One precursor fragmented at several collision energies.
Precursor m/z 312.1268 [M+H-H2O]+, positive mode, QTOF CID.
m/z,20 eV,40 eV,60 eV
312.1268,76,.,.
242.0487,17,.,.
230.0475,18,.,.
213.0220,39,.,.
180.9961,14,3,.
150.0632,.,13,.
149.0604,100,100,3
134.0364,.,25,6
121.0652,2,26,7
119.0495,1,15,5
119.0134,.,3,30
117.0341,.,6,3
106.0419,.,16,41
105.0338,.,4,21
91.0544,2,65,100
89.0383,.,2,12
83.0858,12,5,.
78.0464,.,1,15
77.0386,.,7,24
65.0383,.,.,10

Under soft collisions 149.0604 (C9H9O2+) leads; under hard collisions 91.0544 (C7H7+) leads.
Formula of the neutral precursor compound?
C15H23NO5S
Suggested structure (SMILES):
COC(=O)c1cccc(S(=O)(=O)NC(C)(C)C(C)(C)O)c1C
